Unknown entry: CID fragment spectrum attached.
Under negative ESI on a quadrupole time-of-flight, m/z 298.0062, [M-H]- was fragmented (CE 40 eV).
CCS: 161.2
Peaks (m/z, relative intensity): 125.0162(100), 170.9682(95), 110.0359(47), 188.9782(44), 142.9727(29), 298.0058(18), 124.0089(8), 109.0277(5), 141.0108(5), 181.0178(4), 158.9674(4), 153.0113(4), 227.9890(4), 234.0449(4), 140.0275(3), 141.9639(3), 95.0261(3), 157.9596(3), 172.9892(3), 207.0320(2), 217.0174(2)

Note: [M-H]- assumed; M = 298.0062 + 1.0073 = 299.0135 Da.
formula_candidates=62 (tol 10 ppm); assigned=C11H10ClN3O3S; error=+1.1 ppm; rdbe=8
How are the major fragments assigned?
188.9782 C7H6ClO2S-, loss of C4H3N3O
170.9682 C7H4ClOS-, loss of C4H5N3O2
158.9674 C6H4ClOS-, loss of C5H5N3O2
142.9727 C6H4ClS-, loss of C5H5N3O3
141.9639 C6H3ClS-, loss of C5H6N3O3
125.0162 C7H6Cl-, loss of C4H3N3O3S
110.0359 C4H4N3O-, loss of C7H5ClO2S
Substructure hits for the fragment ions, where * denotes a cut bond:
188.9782 *S(=O)(=O)c1ccc(Cl)cc1C
125.0162 *c1ccc(Cl)cc1C
110.0359 *Nc1ccc(O)nn1
On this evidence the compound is 4-chloro-N-(6-hydroxypyridazin-3-yl)-2-methylbenzene-1-sulfonamide (C11H10ClN3O3S), SMILES Oc1ccc(NS(=O)(=O)c2ccc(Cl)cc2C)nn1.
